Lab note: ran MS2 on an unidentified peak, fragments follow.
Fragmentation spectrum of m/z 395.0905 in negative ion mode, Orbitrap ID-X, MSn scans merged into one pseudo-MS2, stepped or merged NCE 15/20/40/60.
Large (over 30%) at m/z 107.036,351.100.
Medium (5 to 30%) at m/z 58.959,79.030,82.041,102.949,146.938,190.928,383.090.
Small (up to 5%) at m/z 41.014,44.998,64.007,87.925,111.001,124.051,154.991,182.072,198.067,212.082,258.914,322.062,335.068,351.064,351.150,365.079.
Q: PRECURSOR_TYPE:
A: [M-H]-
Q: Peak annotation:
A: 383.090 C19H16ClN4O3-, 365.079 C19H14ClN4O2-, 351.100 C19H16ClN4O-, 198.067 C11H8N3O-, 82.041 C3H4N3-, 79.030 C4H3N2-, 44.998 CHO2-
Q: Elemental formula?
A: C20H17ClN4O3
Q: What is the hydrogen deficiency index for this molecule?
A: 14
Q: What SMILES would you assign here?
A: COc1ccc2c(c1)C(c1ccc(Cl)cc1)=NC(CC(=O)O)c1nnc(C)n1-2
Q: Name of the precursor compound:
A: I-BET762 carboxylic acid
